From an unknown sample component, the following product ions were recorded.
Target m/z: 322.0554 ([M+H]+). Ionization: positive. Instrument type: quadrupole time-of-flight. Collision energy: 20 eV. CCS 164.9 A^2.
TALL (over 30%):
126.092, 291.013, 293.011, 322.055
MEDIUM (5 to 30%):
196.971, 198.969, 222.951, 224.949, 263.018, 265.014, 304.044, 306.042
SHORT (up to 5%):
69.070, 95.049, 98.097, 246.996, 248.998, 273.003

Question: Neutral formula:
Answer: C14H16BrN3O
Question: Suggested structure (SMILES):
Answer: CNC(=O)C1CCCC1Nc1ccc(Br)cc1C#N
